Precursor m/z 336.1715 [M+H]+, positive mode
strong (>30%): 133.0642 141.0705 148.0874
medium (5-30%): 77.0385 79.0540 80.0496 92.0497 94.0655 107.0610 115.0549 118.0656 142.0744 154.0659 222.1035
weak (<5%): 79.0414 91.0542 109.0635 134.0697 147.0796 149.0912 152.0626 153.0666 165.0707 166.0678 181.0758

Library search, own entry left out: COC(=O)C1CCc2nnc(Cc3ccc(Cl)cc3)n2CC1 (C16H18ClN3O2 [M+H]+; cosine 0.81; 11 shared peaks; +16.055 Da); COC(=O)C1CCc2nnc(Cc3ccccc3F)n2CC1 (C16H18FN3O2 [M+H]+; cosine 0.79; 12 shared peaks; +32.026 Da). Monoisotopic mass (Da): 335.1634. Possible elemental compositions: C20H21N3O2 (+2.5 ppm), C13H18FN9O (+7.1 ppm), C13H26N3O5P (+9.6 ppm); 37 CHNOPSFCl formulas within 10 ppm. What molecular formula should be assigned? C20H21N3O2. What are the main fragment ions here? 222.1035 C14H12N3+; 148.0874 C8H10N3+; 141.0705 C11H9+; 107.0610 C6H7N2+; 77.0385 C6H5+. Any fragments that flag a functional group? 91.0542 = benzyl/tropylium; 77.0385 = phenyl. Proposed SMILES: COC(=O)C1CCc2nnc(Cc3cccc4ccccc34)n2CC1. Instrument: Bruker timsTOF Pro 2. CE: 60 eV. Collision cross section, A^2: 181.0.
